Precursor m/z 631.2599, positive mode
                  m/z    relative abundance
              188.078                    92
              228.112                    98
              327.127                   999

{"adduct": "[2M+Na]+", "neutral_mass": "304.1358", "formula": "C15H20N4OS", "groups": "amide; pyrazole; thiazole", "smiles": "Cc1cnc(C(C)(C)NC(=O)c2cc3n(n2)CCCC3)s1", "instrument": "Bruker timsTOF Pro 2", "collision_energy": "60 eV", "ccs": "264.9"}
